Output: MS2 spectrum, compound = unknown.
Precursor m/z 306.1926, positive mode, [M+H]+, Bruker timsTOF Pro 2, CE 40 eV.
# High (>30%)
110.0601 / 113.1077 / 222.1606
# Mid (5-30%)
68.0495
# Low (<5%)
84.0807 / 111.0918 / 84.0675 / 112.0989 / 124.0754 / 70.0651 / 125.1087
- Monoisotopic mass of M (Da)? 305.1852
- Best-matching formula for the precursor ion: C15H24N5O2+
- Main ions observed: 222.1606 C12H20N3O+, 113.1077 C6H13N2+, 110.0601 C6H8NO+
- Propose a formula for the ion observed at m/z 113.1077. C6H13N2+
- Which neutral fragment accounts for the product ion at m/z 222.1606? C3H4N2O
- Chemical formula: C15H23N5O2
- Rings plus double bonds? 7
- What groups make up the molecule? tertiary amine, piperazine
- Enter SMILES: Cc1nnc(C(C)N2CCN(Cc3c(C)noc3C)CC2)o1
